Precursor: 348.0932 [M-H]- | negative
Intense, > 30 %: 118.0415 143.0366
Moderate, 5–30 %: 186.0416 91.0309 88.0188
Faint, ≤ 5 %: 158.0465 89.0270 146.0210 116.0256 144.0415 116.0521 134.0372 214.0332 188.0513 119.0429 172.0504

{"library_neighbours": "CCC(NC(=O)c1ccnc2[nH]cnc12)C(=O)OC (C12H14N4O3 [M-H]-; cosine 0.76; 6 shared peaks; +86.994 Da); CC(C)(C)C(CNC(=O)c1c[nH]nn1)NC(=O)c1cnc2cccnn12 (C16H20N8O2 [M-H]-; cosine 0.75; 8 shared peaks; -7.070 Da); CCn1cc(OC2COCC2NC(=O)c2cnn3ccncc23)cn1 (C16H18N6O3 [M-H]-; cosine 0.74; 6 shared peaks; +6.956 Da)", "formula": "C18H15N5OS", "groups": "amide, benzene ring, pyridine, thiazole", "smiles": "Cc1sc(NC(=O)c2ccc3nncn3c2)nc1Cc1ccccc1", "name": "N-(4-benzyl-5-methyl-1,3-thiazol-2-yl)-[1,2,4]triazolo[4,3-a]pyridine-6-carboxamide", "instrument": "Bruker timsTOF Pro 2", "collision_energy": "60 eV", "ccs": "190.3"}
